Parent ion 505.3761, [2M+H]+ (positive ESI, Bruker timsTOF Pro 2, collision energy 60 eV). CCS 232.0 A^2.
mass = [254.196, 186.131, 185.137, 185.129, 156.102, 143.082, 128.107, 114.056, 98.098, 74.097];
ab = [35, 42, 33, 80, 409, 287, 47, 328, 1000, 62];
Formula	C14H24N2O2
Fragments	156.102 C8H14NO2+; 114.056 C5H8NO2+; 98.098 C6H12N+
Groups	amide; lactam
Smiles	CC(C)N(C)C(=O)C1CC(=O)N(C2CCCC2)C1
